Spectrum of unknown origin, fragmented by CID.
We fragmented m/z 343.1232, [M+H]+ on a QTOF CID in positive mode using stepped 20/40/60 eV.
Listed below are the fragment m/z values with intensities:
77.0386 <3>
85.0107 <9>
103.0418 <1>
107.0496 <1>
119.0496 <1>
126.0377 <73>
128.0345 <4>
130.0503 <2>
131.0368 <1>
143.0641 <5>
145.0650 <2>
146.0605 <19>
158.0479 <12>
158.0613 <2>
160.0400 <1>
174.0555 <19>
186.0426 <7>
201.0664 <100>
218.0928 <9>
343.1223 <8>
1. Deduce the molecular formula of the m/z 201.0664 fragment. C11H9N2O2+
2. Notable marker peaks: 77.0386 = phenyl
3. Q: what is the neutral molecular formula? C17H18N4O2S
4. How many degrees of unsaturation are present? 11
5. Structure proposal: COc1ccc(-c2n[nH]cc2C(=O)NC(C)c2csc(C)n2)cc1
6. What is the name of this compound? 3-(4-methoxyphenyl)-N-[1-(2-methyl-1,3-thiazol-4-yl)ethyl]-1H-pyrazole-4-carboxamide
